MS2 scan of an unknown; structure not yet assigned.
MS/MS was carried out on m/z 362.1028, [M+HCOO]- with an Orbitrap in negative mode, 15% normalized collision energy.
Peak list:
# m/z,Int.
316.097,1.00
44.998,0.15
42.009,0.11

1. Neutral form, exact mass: 317.1043
2. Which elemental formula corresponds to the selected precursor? C16H17ClN5O3-
3. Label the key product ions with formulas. 316.097 C15H15ClN5O-
4. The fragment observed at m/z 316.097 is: C15H15ClN5O-
5. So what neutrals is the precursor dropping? CH2O2 (formic acid from the adduct) to 316.097
6. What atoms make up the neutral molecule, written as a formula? C15H16ClN5O
7. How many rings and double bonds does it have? 10
8. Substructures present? aniline nitrogen; benzene ring; furan; aryl chloride
9. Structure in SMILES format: CCCn1nnnc1NCc1ccc(-c2ccccc2Cl)o1
